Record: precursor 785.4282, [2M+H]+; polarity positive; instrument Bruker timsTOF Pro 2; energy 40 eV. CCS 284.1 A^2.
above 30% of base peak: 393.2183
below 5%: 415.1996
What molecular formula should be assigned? C24H28N2O3
Key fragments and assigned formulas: 393.2183 C24H29N2O3+
